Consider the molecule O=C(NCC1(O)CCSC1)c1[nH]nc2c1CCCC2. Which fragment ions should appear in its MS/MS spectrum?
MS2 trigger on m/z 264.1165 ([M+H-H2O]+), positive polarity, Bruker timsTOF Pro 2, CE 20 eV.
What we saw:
(99.027) 100 "C5H7S+"
(149.072) 73 "C8H9N2O+"
(166.098) 8 "C8H12N3O+"
(178.098) 53 "C9H12N3O+"
(264.116) 68 "C13H18N3OS+"
Collision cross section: 160.2
